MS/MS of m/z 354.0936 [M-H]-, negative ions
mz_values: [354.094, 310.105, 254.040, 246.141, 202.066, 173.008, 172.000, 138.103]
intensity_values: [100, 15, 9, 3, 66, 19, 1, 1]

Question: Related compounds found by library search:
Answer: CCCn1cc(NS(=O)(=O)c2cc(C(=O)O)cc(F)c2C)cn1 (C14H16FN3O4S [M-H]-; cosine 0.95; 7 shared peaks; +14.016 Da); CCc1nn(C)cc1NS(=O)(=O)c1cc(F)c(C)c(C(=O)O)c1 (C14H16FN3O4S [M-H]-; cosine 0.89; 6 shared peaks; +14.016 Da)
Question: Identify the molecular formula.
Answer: C15H18FN3O4S
Question: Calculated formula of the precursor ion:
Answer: C15H17FN3O4S-
Question: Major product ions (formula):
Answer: 310.105 C14H17FN3O2S-, 202.066 C7H12N3O2S-, 173.008 C7H6FO2S-
Question: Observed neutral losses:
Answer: CO2 (carbon dioxide) to 310.105
Question: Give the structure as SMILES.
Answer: Cc1c(F)cc(C(=O)O)cc1S(=O)(=O)Nc1cnn(C(C)(C)C)c1
Question: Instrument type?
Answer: Bruker timsTOF Pro 2
Question: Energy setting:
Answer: 20 eV
Question: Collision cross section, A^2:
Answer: 177.0
